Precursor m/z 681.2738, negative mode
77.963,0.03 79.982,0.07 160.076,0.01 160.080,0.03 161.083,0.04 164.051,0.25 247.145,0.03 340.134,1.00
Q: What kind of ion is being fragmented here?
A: [2M-H]-
Q: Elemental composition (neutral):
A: C15H23N3O4S
Q: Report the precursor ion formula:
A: C30H45N6O8S2-
Q: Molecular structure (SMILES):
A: COc1ccccc1C(C)CC(=O)N1CCN(S(N)(=O)=O)CC1
Q: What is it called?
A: 4-[3-(2-methoxyphenyl)butanoyl]piperazine-1-sulfonamide
Q: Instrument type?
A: Bruker timsTOF Pro 2
Q: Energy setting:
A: 20/40/60 eV combined
Q: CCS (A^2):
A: 251.3
